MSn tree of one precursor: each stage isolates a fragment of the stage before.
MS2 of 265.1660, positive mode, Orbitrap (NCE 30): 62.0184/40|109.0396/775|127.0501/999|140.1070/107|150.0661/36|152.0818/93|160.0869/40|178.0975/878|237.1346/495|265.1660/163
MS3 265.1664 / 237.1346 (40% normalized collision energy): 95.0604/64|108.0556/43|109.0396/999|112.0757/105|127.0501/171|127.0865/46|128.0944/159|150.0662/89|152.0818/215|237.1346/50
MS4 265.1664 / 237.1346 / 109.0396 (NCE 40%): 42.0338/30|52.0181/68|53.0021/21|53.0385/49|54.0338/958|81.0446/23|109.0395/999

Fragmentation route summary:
C13H21N4O2+, minus C2H4 gives C11H17N4O2+, minus C6H12N2O gives C5H5N2O+
Adduct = [M+H]+
Formula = C13H20N4O2
Smiles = Cn1ccc(C(=O)N2CCC(N3CCOCC3)C2)n1
